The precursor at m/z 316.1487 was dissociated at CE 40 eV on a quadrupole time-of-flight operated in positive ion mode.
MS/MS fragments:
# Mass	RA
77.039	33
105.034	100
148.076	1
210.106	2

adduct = [M+H]+
formula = C17H21N3OS
fragments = 105.034 C7H5O+; 77.039 C6H5+
smiles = C1CN(c2ncc(C(C)C)s2)CCN1C(=O)c1ccccc1
name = 1-benzoyl-4-[5-(propan-2-yl)-1,3-thiazol-2-yl]piperazine
